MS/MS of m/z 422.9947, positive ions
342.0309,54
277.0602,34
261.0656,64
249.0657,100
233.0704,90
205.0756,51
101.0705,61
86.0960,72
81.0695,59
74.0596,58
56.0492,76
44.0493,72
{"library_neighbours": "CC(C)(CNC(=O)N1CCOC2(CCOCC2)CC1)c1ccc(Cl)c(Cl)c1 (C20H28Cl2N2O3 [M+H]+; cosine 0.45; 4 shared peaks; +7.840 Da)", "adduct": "[M+H]+", "formula": "C16H10N2O8S2", "groups": "ketone, sulfonic acid, benzene ring, indole", "smiles": "O=C1C(c2[nH]c3ccc(S(=O)(=O)O)cc3c2O)=Nc2ccc(S(=O)(=O)O)cc21", "name": "Indigotindisulfonic acid", "instrument": "Orbitrap ID-X", "collision_energy": "60% (normalized)"}
